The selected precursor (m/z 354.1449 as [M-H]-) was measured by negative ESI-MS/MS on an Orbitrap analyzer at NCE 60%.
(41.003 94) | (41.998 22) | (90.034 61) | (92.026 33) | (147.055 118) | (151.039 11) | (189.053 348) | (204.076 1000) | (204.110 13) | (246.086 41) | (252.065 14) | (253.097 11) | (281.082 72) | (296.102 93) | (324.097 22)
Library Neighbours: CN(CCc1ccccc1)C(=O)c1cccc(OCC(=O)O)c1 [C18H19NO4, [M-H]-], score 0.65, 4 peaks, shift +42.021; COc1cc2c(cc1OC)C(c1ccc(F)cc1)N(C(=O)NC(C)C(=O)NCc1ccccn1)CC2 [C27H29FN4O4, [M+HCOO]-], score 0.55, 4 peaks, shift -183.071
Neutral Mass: 355.1532
Candidate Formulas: C14H21F4N3O3 (+0.8 ppm), C19H21N3O4 (-2.9 ppm), C8H22F4N7O2P (+3.7 ppm); 28 CHNOPSFCl formulas within 5 ppm
Formula: C19H21N3O4
Precursor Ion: C19H20N3O4-
Fragments: 204.076 C10H10N3O2-, 189.053 C9H7N3O2-, 41.003 C2HO-
Diagnostic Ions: 41.998 = cyanate
Smiles: COc1ccc(C2=C(C(C)=O)C(C)Nc3c2c(=O)n(C)c(=O)n3C)cc1
